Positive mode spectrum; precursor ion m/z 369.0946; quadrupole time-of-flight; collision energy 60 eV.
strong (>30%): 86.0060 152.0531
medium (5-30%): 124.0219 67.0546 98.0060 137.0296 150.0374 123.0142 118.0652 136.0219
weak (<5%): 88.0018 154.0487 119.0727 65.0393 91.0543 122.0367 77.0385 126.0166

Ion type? [M+H]+
Candidate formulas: C16H20N2O4S2 (+2.4 ppm), C15H16F4O6 (-2.7 ppm), C11H18FN4O7P (-6.5 ppm), C13H16N6O5S (-8.1 ppm), C13H22ClN2O6P (-8.4 ppm); 150 CHNOPSFCl formulas within 10 ppm
Assigned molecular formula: C16H20N2O4S2
Functional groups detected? methoxy, sulfonamide, benzene ring, thiazole
Proposed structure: COc1cc(OC)cc(S(=O)(=O)NC2(c3nccs3)CCCC2)c1
